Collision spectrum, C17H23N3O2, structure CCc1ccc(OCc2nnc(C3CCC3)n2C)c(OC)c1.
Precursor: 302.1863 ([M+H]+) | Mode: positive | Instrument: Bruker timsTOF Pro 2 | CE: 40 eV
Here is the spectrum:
strong (>30%): 122.0716 123.0792 136.0872 150.1030 151.1107
medium (5-30%): 95.0605 109.0762 124.0865
CCS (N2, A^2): 176.7
